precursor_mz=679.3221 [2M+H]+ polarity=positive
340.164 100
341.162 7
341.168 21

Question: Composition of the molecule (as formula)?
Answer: C19H21N3O3
Question: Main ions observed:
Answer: 340.164 C19H22N3O3+
Question: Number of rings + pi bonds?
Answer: 11
Question: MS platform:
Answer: Bruker timsTOF Pro 2
Question: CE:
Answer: 20 eV
Question: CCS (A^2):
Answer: 234.7
